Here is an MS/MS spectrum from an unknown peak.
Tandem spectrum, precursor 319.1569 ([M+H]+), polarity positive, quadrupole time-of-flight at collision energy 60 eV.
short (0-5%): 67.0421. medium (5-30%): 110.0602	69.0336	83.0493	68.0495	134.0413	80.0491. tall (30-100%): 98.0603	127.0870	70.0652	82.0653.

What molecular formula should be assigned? C16H19FN4O2
Structural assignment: C(N)(=O)C1CCN(CC(=O)N(C)Cc2cc(C#N)ccc2F)C1
